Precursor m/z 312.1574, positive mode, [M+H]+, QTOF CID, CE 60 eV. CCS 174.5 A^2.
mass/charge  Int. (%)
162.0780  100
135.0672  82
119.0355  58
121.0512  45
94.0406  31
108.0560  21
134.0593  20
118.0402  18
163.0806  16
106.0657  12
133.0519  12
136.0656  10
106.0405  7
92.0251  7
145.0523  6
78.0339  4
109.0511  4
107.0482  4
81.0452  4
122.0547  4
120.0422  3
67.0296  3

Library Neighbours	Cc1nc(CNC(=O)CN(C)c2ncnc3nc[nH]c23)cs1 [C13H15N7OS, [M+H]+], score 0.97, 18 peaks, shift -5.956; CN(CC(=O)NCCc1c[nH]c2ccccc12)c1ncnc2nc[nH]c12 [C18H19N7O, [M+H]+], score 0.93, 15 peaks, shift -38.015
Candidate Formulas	C13H26ClNO5 (+0.6 ppm), C15H17N7O (+2.1 ppm), C14H27ClFNOS (+4.9 ppm), C12H23F2N3O2S (+7.1 ppm); 31 CHNOPSFCl formulas within 10 ppm
Formula	C15H17N7O
Precursor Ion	C15H18N7O+
Groups	amide; pyridine; imidazole; pyrimidine
Smiles	CC(NC(=O)CN(C)c1ncnc2nc[nH]c12)c1ccccn1
